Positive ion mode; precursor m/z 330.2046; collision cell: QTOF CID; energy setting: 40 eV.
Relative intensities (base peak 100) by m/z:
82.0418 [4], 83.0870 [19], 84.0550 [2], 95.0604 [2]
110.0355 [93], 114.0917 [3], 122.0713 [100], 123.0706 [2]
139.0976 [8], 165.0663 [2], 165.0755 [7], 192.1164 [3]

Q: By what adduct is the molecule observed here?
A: [M+H]+
Q: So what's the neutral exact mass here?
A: 329.1964
Q: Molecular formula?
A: C16H23N7O
Q: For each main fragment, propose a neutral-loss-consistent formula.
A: 110.0355 C4H4N3O+; 83.0870 C6H11+; 82.0418 C3H4N3+
Q: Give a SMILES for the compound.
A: O=C(NCCNc1ncccn1)Nc1ccnn1C1CCCCC1
Q: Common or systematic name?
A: 3-(1-cyclohexyl-1H-pyrazol-5-yl)-1-{2-[(pyrimidin-2-yl)amino]ethyl}urea
